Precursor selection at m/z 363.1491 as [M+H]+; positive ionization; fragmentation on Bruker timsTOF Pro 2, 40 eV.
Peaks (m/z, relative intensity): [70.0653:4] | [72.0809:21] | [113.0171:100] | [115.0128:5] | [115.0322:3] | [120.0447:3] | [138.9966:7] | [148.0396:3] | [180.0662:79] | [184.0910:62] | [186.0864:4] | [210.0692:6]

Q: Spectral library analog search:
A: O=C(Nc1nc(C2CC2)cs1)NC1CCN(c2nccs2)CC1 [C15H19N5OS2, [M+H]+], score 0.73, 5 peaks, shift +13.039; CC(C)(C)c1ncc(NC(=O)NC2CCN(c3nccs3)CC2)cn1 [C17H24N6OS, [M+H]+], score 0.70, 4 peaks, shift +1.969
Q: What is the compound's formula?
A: C17H22N4O3S
Q: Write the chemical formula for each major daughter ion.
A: 184.0910 C8H14N3S+; 180.0662 C9H10NO3+; 138.9966 C5H3N2OS+; 113.0171 C4H5N2S+; 72.0809 C4H10N+
Q: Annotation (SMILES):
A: N(C(=O)c1[nH]c(C)c(C(=O)OC)c1C)c1nc(CN2CCCC2)cs1
